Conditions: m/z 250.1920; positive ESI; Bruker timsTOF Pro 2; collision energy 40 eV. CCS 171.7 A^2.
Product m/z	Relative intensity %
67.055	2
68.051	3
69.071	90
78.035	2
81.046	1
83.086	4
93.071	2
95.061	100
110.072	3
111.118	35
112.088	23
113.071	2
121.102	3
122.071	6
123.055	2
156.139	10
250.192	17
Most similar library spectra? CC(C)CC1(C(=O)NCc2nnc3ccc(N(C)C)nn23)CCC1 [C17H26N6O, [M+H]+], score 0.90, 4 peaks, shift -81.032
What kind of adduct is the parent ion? [M+H]+
Monoisotopic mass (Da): 249.1841
Formula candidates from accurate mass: C11H24FN3O2 (-2.1 ppm), C14H23N3O (+2.5 ppm), C12H28NO2P (-4.2 ppm), C13H28ClNO (-4.9 ppm), C7H20FN9 (+8.6 ppm)
Give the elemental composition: C14H23N3O
Precursor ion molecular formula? C14H24N3O+
Which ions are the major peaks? 156.139 C9H18NO+, 122.071 C6H8N3+, 112.088 C5H10N3+, 111.118 C8H15+, 95.061 C5H7N2+, 83.086 C6H11+, 69.071 C5H9+, 68.051 C4H6N+
Rings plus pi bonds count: 5
Chemical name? N-(3,5-dimethyl-1H-pyrazol-4-yl)-3,5-dimethylcyclohexane-1-carboxamide
Connectivity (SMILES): Cc1n[nH]c(C)c1NC(=O)C1CC(C)CC(C)C1
